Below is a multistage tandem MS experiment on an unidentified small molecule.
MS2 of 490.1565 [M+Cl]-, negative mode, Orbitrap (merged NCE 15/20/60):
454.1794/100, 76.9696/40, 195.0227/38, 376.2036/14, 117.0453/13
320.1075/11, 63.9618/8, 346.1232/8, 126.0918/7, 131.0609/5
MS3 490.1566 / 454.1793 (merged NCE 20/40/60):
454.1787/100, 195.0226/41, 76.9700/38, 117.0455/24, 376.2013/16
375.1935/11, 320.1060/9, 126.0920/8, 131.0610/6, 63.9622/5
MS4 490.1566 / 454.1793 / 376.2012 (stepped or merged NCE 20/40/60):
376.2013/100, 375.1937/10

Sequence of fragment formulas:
C24H29ClN3O4S-, minus ClH gives C24H28N3O4S-, minus CH2O2S gives C23H26N3O2-
FORMULA: C24H29N3O4S
SMILES: COc1ccc(C2CC(c3cccc(NS(C)(=O)=O)c3)=NN2C(=O)C2CCCCC2)cc1
